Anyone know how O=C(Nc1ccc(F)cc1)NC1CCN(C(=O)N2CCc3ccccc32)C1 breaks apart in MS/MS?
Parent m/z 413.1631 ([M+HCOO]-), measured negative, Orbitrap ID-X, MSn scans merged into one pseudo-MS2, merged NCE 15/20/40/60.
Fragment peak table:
strong (>30%): 110.0411 367.1573
medium (5-30%): 41.9983 90.0349 191.0625 203.0625 248.0834
weak (<5%): 44.9977 50.0035
